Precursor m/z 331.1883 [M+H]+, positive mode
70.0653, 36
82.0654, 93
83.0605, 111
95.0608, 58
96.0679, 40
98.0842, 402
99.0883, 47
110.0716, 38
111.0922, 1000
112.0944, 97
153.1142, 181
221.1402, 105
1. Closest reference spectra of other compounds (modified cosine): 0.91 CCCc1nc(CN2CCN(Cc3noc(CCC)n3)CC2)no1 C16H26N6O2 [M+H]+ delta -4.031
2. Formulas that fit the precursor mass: C16H22N6O2 (+1.8 ppm), C21H27FS (-2.2 ppm), C11H22F4N6O (+5.8 ppm); 38 CHNOPSFCl formulas within 10 ppm
3. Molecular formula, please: C16H22N6O2
4. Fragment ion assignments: 221.1402 C11H17N4O+; 153.1142 C7H13N4+; 111.0922 C6H11N2+; 98.0842 C5H10N2+; 96.0679 C5H8N2+; 95.0608 C5H7N2+; 83.0605 C4H7N2+; 82.0654 C5H8N+
5. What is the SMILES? C1CC1c1nc(CN2CCN(Cc3noc(C4CC4)n3)CC2)no1
6. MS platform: Bruker timsTOF Pro 2
7. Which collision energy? 40 eV
8. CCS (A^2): 185.2
